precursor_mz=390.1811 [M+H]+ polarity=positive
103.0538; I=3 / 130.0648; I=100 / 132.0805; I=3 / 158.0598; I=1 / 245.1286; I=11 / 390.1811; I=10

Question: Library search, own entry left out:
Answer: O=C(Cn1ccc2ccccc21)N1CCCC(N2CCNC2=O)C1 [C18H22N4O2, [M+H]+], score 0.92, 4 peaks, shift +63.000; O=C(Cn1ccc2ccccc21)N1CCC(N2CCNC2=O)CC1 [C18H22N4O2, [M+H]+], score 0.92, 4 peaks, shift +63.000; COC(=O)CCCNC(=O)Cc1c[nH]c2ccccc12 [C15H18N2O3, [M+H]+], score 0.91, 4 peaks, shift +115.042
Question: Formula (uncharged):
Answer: C23H23N3O3
Question: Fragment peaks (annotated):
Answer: 245.1286 C14H17N2O2+; 130.0648 C9H8N+
Question: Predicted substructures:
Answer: amide, lactam, benzene ring, indole, morpholine
Question: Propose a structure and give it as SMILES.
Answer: O=C1COCC(CC2CN(C(=O)Cn3ccc4ccccc43)c3ccccc32)N1
Question: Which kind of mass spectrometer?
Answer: Orbitrap ID-X
Question: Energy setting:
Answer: merged NCE 20/30/60
